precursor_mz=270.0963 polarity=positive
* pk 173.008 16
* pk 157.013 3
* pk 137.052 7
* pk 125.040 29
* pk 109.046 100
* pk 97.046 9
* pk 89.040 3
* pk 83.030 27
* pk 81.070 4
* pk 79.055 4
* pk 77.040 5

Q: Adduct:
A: [M+H-H2O]+
Q: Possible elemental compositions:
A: C13H18FNO3S (+1.6 ppm), C14H11F2N5 (+4.7 ppm), C11H18ClN5S (+8.5 ppm); 28 CHNOPSFCl formulas within 10 ppm
Q: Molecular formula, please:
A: C13H18FNO3S
Q: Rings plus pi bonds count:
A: 5
Q: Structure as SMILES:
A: Cc1ccc(S(=O)(=O)NCC2CCCC2O)c(F)c1
Q: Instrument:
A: Bruker timsTOF Pro 2
Q: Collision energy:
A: 40 eV
Q: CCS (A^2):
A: 162.1
